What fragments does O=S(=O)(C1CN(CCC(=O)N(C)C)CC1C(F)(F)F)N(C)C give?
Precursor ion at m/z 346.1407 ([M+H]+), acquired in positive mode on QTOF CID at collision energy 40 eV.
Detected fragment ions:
n	m/z	Intensity	label
1	100.0765	2	C5H10NO+
2	150.0532	100	C6H7F3N+
3	152.0691	12	C6H9F3N+
4	216.0307	3	C6H9F3NO2S+
5	259.0729	23	C8H14F3N2O2S+
